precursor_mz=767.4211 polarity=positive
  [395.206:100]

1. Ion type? [2M+Na]+
2. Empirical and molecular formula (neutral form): C20H28N4O3
3. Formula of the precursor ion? C40H56N8NaO6+
4. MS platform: Bruker timsTOF Pro 2
5. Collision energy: 20 eV
6. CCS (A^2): 268.6
